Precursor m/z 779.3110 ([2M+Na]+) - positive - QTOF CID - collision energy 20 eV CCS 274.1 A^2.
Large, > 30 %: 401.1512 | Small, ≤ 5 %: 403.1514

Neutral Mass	378.1613
Formula	C19H26N2O4S
